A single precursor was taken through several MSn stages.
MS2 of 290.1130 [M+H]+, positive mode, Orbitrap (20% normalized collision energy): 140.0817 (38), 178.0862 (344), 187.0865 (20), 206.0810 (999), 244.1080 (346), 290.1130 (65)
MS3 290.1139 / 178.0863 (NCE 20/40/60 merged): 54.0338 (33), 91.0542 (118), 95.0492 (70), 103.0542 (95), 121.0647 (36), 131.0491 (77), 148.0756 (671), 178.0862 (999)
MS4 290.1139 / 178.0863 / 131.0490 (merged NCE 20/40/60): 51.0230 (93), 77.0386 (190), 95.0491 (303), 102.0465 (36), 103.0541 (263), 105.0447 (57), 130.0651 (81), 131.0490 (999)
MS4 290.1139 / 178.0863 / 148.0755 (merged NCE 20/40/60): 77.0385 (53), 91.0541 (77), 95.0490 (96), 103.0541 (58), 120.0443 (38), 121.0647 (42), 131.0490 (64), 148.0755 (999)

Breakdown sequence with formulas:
C14H16N3O4+, minus C4H4N2O2 gives C10H12NO2+, minus CH5NO gives C9H7O+
C14H16N3O4+, minus C4H4N2O2 gives C10H12NO2+, minus CH2O gives C9H10NO+
{"formula": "C14H15N3O4", "smiles": "Cc1nc(CN2CCOc3ccccc3C2C(=O)O)no1"}
